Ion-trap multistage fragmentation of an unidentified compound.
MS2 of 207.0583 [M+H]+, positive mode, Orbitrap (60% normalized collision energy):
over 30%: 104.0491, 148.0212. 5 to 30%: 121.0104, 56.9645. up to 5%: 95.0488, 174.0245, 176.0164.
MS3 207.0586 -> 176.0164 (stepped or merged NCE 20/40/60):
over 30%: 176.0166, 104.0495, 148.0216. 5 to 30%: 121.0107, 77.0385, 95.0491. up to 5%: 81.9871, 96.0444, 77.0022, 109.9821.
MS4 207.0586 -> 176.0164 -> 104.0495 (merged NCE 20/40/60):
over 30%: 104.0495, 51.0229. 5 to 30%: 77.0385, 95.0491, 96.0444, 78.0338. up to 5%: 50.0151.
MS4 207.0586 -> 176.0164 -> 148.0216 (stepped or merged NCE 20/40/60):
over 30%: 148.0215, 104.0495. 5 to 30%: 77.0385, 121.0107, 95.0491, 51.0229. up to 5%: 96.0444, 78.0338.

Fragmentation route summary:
C10H11N2OS+ -(CH5N)-> C9H6NOS+ -(CO)-> C8H6NS+
formula: C10H10N2OS
smiles: CNC(=O)c1sccc1-n1cccc1
